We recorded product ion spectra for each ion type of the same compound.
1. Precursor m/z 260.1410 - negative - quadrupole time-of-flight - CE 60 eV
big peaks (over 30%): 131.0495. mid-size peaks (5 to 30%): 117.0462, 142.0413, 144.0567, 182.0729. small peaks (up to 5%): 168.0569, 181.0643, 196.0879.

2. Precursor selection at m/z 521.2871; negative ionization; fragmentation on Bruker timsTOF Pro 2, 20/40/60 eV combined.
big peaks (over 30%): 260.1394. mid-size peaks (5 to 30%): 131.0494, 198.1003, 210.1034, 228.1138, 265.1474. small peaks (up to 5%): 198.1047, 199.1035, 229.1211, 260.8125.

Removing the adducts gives 261.1483 from 260.1410 as [M-H]-, 261.1472 from 521.2871 as [2M-H]-.
Molecular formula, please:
C14H19N3O2
Formula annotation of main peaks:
from the [2M-H]- precursor, 260.1394 C14H18N3O2-; 228.1138 C13H14N3O-; 210.1034 C13H12N3-; 198.1047 C12H12N3-
Q: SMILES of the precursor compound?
COC1(CNc2nc3ccccc3[nH]2)CCOCC1
